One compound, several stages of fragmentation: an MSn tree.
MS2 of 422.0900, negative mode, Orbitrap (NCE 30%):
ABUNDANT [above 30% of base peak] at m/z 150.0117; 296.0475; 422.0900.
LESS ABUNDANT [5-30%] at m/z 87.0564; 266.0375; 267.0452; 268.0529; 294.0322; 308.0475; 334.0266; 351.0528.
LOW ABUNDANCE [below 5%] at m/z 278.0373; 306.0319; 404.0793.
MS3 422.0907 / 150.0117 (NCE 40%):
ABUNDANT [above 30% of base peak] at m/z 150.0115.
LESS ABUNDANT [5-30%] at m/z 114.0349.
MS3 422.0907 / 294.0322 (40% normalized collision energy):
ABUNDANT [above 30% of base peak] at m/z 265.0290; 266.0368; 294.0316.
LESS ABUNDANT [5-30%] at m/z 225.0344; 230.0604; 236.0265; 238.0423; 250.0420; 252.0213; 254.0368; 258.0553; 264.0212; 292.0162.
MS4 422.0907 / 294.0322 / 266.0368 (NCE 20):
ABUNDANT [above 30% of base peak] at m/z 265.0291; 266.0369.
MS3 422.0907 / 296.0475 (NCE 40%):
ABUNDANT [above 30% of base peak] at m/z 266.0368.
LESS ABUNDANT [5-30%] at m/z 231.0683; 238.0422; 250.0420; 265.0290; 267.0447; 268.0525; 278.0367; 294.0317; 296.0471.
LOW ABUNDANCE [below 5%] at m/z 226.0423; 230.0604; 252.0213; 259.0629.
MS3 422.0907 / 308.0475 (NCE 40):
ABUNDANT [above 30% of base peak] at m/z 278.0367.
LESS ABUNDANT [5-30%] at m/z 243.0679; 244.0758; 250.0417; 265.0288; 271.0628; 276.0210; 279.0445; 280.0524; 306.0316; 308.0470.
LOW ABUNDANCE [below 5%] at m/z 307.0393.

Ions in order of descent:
C22H17ClN3O4-, minus C14H12N2O4 gives C8H5ClN-
C22H17ClN3O4-, minus C5H8N2O2 gives C17H9ClNO2-, minus CO gives C16H9ClNO-
C22H17ClN3O4-, minus C5H6N2O2 gives C17H11ClNO2-
C22H17ClN3O4-, minus C4H6N2O2 gives C18H11ClNO2-
1. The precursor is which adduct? [M-H]-
2. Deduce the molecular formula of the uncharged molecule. C22H18ClN3O4
3. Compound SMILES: Clc1ccc2[nH]cc(C3c4cc5c(cc4CC4C(=O)N(C)CC(=O)N43)OCO5)c2c1
